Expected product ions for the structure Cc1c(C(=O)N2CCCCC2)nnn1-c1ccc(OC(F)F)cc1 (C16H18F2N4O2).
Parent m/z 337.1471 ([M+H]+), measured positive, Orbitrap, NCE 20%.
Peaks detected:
69.0696 (29) "C5H9+", 84.0806 (47) "C5H10N+", 86.0962 (7) "C5H12N+", 112.0755 (61) "C6H10NO+", 184.0570 (3), 196.0569 (7), 198.0724 (4), 210.0725 (3), 224.0520 (18), 226.0676 (100), 266.1244 (2), 267.1303 (2), 281.1466 (7), 309.1416 (56), 337.1472 (18) "C16H19F2N4O2+"
